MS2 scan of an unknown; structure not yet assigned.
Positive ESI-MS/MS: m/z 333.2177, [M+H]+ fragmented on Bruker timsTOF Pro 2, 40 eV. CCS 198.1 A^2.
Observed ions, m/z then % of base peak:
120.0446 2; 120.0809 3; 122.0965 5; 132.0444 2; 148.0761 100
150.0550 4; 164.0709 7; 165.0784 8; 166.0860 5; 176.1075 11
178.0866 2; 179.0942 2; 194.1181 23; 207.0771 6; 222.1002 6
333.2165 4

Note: [M+H]+ assumed; M = 333.2177 - 1.0073 = 332.2104 Da.
Formula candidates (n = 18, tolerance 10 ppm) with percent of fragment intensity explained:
C19H28N2O3 +1.3 ppm, 100%
C14H29ClN6O +3.9 ppm, 36%
C15H24N8O +9.4 ppm, 76%
Given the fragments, C19H28N2O3 is the most plausible formula (+1.3 ppm; RDBE 7).
How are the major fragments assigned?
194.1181 C11H16NO2+, loss of C8H13NO
176.1075 C11H14NO+, loss of C8H15NO2
165.0784 C9H11NO2+, loss of C10H18NO
164.0709 C9H10NO2+, loss of C10H19NO
148.0761 C9H10NO+, loss of C10H19NO2
Conclusion: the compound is C1(NC(=O)COC(=O)c2ccc(N(CC)CC)cc2)CCCCC1, formula C19H28N2O3.
